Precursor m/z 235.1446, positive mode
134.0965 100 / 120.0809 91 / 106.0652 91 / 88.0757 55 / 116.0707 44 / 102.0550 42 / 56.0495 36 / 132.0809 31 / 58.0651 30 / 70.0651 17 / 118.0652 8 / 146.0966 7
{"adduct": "[M+H]+", "formula": "C13H18N2O2", "smiles": "O=C(O)CN1CCCN(c2ccccc2)CC1", "instrument": "Orbitrap ID-X", "collision_energy": "45% (normalized)"}
